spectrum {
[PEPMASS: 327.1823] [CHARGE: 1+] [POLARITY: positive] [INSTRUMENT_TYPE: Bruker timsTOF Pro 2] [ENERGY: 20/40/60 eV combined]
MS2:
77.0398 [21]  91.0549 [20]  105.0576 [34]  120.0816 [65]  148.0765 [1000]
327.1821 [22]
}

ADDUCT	[M+H]+
FORMULA	C18H22N4O2
SMILES	CN(C)c1ccc(C(=O)NCc2cc(=O)[nH]c(C3CCC3)n2)cc1
